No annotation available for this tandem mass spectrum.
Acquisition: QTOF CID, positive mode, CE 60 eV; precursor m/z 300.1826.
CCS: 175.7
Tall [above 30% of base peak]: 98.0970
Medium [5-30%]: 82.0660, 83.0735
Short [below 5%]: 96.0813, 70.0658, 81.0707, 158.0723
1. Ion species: [M+H]+
2. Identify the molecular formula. C16H21N5O
3. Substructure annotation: amide; secondary amine; benzene ring; pyrrolidine
4. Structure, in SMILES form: CCC1(C(=O)NCc2cccc(-n3cncn3)c2)CCCN1
